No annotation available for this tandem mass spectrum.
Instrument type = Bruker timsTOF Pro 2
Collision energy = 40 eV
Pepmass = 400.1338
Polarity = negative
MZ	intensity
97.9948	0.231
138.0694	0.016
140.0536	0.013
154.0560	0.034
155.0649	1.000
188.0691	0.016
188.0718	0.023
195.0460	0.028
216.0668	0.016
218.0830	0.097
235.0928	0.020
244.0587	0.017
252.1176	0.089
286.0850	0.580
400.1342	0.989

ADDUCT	[M-H]-
FORMULA	C20H23N3O4S
SMILES	CC(C)(C)c1csc(NC(=O)C2CCCN2C(=O)c2ccc3c(c2)OCO3)n1
NAME	1-(1,3-dioxaindane-5-carbonyl)-N-(4-tert-butyl-1,3-thiazol-2-yl)pyrrolidine-2-carboxamide
